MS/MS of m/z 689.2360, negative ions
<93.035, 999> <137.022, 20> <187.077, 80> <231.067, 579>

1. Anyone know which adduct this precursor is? [2M-H]-
2. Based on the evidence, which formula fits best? C18H19NO6
3. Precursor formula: C36H37N2O12-
4. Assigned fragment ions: 187.077 C12H11O2-, 93.035 C6H5O-
5. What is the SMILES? Cc1oc(C(=O)N2CCOCC2C(=O)O)cc1COc1ccccc1
6. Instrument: Bruker timsTOF Pro 2
7. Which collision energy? 60 eV
8. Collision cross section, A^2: 252.9
